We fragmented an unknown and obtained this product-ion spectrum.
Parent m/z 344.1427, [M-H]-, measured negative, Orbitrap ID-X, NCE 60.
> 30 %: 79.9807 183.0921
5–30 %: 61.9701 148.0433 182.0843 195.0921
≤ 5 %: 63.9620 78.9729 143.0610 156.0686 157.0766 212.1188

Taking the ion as [M-H]-, the neutral mass is 344.1427 + 1.0073 = 345.1500 Da.
Neutral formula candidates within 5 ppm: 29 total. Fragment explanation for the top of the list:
C18H23N3O2S -3.2 ppm, 100%
C9H25FN7O2PS -3.6 ppm, 93%
C11H28N3O5PS +3.6 ppm, 86%
C16H17F2N7 -4.0 ppm, 74%
C18H23N3O2S (-3.2 ppm, RDBE 9) gives the best fit to the product ions.
Fragments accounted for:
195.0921 C13H11N2-, loss of C5H11NO2S
183.0921 C12H11N2-, loss of C6H11NO2S
182.0843 C12H10N2-, loss of C6H12NO2S
148.0433 C5H10NO2S-, loss of C13H12N2
79.9807 H2NO2S-, loss of C18H20N2
63.9620 O2S-, loss of C18H22N3
61.9701 NOS-, loss of C18H22N2O
Candidate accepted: c1cccc(-c2cnc(C3CCCN3S(=O)(=O)CCC3CC3)[nH]2)c1, C18H23N3O2S.
